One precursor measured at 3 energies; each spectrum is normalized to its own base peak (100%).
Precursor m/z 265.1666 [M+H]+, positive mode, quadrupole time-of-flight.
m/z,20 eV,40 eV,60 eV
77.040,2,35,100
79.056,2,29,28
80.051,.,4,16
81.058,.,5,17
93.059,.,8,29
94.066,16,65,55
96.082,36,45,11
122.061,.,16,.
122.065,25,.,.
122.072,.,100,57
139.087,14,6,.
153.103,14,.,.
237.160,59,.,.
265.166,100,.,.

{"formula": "C13H20N4O2", "smiles": "CC1(CNC(=O)C2CCc3[nH]nnc3C2)CCOC1"}
